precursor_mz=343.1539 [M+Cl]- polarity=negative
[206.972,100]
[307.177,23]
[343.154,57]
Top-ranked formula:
C15H24N4O3
Main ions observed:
307.177 C15H23N4O3-
Anyone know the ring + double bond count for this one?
6
Substructure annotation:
urea, piperidine
SMILES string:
CCNC(=O)N1CCCCC1c1nnc(C2CCOCC2)o1
MS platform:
Orbitrap ID-X
Energy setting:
15% (normalized)
